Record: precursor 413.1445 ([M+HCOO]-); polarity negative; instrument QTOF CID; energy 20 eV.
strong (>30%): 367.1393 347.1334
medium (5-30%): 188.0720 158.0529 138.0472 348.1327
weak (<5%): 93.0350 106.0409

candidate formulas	C17H19F3N4O2 (+0.8 ppm), C22H22ClFN2 (+2.0 ppm), C12H20ClF3N8 (+3.1 ppm), C16H24ClF3N2O2 (-4.2 ppm), C12H17F5N8 (-9.1 ppm); 86 CHNOPSFCl formulas within 10 ppm
formula	C17H19F3N4O2
precursor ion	C18H20F3N4O4-
neutral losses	CH2O2 (formic acid from the adduct) to 367.1393
groups	urea; benzene ring; pyrazole; trifluoromethyl
smiles	Cn1cc(C(NC(=O)NC2CCCOc3ccccc32)C(F)(F)F)cn1
